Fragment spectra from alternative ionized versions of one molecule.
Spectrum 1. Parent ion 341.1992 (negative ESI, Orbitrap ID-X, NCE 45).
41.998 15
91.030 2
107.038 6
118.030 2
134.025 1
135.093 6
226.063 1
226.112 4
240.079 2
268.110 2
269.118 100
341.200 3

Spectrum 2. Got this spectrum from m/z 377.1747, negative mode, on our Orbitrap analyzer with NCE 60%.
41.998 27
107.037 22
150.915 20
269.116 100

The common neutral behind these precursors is 342.2065 from 341.1992 as [M-H]-, 342.2053 from 377.1747 as [M+Cl]-.
Give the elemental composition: C19H26N4O2. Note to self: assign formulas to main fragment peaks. from the [M-H]- precursor, 269.118 C15H15N3O2-, 226.112 C14H14N2O-, 135.093 C8H11N2-, 107.038 C6H5NO-, 41.998 CNO-. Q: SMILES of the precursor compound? CN(C)CCOc1ccc(NC(=O)c2n[nH]c3c2CCCCC3)cc1.
